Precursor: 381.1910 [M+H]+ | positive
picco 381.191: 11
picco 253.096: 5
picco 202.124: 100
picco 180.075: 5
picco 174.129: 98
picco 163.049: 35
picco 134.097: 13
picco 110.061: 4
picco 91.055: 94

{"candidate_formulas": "C17H28F3N2O2P (-0.9 ppm), C19H23F3N4O (+3.5 ppm), C19H31F3S2 (+4.7 ppm), C16H30ClFN4OS (+6.4 ppm); 70 CHNOPSFCl formulas within 10 ppm", "formula": "C19H23F3N4O", "name": "1-benzyl-N-{[1-(2,2,2-trifluoroethyl)-1H-imidazol-2-yl]methyl}piperidine-3-carboxamide", "smiles": "O=C(NCc1nccn1CC(F)(F)F)C1CCCN(Cc2ccccc2)C1", "instrument": "Bruker timsTOF Pro 2", "collision_energy": "40 eV", "ccs": "189.7"}
